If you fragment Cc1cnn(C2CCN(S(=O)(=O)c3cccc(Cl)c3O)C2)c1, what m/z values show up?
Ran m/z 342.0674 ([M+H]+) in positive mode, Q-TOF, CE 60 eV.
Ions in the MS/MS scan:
+++ (> 30 %):
70.0659 [C4H8N+]; 99.0002 [C5H4Cl+]; 142.9898
++ (5–30 %):
68.0502 [C4H6N+]; 72.9848; 83.0612 [C4H7N2+]; 107.0136; 114.9953; 152.1191 [C8H14N3+]
+ (≤ 5 %):
91.0185 [C6H3O+]
CCS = 173.2
